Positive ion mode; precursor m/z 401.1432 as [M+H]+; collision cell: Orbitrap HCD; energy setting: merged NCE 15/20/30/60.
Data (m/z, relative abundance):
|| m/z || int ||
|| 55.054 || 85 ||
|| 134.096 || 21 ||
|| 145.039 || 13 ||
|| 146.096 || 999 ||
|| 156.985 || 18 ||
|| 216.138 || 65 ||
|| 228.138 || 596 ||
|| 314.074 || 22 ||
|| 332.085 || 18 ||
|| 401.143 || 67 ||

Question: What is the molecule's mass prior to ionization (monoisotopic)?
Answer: 400.1354
Question: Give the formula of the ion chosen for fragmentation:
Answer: C22H23ClFN2O2+
Question: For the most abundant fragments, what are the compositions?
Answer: 228.138 C15H18NO+; 146.096 C10H12N+; 55.054 C4H7+
Question: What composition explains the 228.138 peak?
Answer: C15H18NO+
Question: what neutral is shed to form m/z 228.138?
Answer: C7H5ClFNO
Question: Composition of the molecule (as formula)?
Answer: C22H22ClFN2O2
Question: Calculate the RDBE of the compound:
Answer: 12
Question: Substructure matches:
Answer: amide, benzene ring, aryl fluoride, aryl chloride
Question: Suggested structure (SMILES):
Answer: O=C(NCc1ccc2c(c1)CCCN2C(=O)C1CCC1)c1cc(F)ccc1Cl
Question: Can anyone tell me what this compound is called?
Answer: 2-CHLORO-N-[(1-CYCLOBUTANECARBONYL-1,2,3,4-TETRAHYDROQUINOLIN-6-YL)METHYL]-5-FLUOROBENZAMIDE
